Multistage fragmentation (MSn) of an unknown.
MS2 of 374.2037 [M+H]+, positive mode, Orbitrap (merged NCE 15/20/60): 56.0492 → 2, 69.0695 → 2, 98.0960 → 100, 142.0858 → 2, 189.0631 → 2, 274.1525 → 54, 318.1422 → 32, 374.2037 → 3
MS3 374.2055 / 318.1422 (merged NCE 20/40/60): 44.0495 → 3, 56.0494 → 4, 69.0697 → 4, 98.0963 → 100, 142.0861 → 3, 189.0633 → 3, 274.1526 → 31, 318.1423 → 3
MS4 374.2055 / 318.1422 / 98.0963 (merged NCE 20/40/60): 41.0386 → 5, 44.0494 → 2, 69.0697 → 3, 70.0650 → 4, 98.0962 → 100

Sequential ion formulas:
C18H27F3N3O2+, minus C4H8 gives C14H19F3N3O2+, minus C8H7F3N2O2 gives C6H12N+
Determine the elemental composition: C18H26F3N3O2
Q: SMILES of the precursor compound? n1ccc(C(F)(F)F)cc1N(C)CC1CCN(C(=O)OC(C)(C)C)CC1
Identify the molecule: tert-butyl 4-({methyl[4-(trifluoromethyl)pyridin-2-yl]amino}methyl)piperidine-1-carboxylate
